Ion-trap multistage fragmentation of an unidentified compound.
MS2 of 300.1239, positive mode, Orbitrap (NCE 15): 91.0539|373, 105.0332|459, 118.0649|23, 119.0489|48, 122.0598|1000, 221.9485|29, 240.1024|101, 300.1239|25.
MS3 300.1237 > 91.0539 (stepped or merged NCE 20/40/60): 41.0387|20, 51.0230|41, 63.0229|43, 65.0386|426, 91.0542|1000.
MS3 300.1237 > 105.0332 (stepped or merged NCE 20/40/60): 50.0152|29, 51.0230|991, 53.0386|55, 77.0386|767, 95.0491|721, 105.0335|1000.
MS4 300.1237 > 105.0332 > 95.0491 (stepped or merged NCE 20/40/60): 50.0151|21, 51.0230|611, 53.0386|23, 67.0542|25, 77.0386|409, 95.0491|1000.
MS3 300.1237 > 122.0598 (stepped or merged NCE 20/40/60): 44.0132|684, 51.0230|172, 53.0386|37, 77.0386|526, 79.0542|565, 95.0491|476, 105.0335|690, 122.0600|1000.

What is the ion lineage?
C17H18NO4+ -(C10H11NO4)-> C7H7+
C17H18NO4+ -(C10H13NO3)-> C7H5O+
C17H18NO4+ -(C10H10O3)-> C7H8NO+
So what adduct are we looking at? [M+H]+
Formula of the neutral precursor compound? C17H17NO4
Which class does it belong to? Benzenoids > Benzene and substituted derivatives > Benzoic acids and derivatives
Deduced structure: COC(=O)C(O)C(NC(=O)c1ccccc1)c1ccccc1
